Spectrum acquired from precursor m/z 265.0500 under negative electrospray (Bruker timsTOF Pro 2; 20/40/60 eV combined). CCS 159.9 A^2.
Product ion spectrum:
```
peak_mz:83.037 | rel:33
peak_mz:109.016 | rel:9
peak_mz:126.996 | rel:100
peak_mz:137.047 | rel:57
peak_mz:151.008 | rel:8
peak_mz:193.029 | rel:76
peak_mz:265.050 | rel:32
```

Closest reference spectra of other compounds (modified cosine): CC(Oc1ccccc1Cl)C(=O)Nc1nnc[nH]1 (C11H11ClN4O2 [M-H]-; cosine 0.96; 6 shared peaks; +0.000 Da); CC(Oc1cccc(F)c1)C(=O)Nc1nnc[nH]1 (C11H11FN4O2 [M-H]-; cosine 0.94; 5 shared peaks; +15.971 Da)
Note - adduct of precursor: [M-H]-
Mass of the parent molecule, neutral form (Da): 266.0571
Molecular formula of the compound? C11H11ClN4O2
Moieties: amide; benzene ring; aryl chloride
Putative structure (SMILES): CC(Oc1cccc(Cl)c1)C(=O)Nc1nnc[nH]1
